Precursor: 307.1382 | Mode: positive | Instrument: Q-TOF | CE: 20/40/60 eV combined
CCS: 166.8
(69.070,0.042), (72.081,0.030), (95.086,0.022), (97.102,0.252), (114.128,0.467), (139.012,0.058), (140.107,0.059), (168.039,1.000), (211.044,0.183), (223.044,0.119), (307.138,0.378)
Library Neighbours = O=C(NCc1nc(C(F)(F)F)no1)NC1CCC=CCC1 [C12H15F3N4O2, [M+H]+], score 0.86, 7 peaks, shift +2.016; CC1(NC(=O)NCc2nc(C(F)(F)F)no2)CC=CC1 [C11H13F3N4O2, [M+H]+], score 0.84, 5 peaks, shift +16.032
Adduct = [M+H]+
Candidate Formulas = C12H17F3N4O2 (+1.8 ppm), C7H18ClF3N8 (+4.6 ppm), C11H19FN4O5 (-9.9 ppm); 33 CHNOPSFCl formulas within 10 ppm
Formula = C12H17F3N4O2
Fragments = 223.044 C6H6F3N4O2+, 211.044 C5H6F3N4O2+, 168.039 C4H5F3N3O+, 114.128 C7H16N+, 97.102 C7H13+
Smiles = CCCC1(CNC(=O)NCc2nc(C(F)(F)F)no2)CC1
